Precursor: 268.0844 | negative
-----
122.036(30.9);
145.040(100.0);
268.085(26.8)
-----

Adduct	[M-H]-
Formula	C13H11N5O2
Groups	amide, benzene ring, imidazole
Smiles	O=C(NCc1ccc2[nH]c(=O)[nH]c2c1)c1cnccn1
Name	N-[(2-oxo-2,3-dihydro-1H-1,3-benzodiazol-5-yl)methyl]pyrazine-2-carboxamide
Instrument	Bruker timsTOF Pro 2
Collision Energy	20 eV
Ccs	169.9
